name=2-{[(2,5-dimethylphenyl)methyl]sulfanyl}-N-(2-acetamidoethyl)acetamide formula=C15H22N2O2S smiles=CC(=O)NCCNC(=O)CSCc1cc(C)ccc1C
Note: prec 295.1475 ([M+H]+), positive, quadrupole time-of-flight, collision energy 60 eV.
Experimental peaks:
strong (>30%): 91.0546 [C7H7+] 119.0861 [C9H11+]
medium (5-30%): 65.0386 77.0387 [C6H5+] 78.0471 79.0543 93.0720 103.0542 [C8H7+] 104.0635 [C8H8+] 115.0530 117.0705 [C9H9+]
weak (<5%): 65.0404 94.0690
Collision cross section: 164.8
